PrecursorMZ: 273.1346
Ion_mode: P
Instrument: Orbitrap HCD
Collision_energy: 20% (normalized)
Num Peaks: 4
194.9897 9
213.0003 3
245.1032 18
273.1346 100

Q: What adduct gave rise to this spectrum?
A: [M+H]+
Q: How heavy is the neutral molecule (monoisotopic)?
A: 272.1273
Q: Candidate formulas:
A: C14H16N4O2 (0.0 ppm), C10H21FO7 (+0.7 ppm), C9H19F3N4S (-3.4 ppm), C9H16F4N4O (+4.8 ppm), C13H20O6 (+4.9 ppm); 11 CHNOPSFCl formulas within 5 ppm
Q: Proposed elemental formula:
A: C14H16N4O2
Q: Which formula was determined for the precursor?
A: C14H17N4O2+
Q: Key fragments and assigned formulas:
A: 245.1032 C12H13N4O2+
Q: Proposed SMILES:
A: CCOC(=O)c1ccc(Nc2nc(C)cc(N)n2)cc1
